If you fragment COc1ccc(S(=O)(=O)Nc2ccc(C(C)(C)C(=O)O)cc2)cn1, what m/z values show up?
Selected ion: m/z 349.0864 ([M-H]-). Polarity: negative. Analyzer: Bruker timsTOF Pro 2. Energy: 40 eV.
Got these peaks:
{172.0070: 22% = C6H6NO3S-, 184.0646: 22%, 224.0959: 6%, 263.0499: 100% = C12H11N2O3S-, 289.0649: 16% = C14H13N2O3S-, 303.0807: 40% = C15H15N2O3S-, 305.0963: 7% = C15H17N2O3S-, 349.0872: 7% = C16H17N2O5S-}
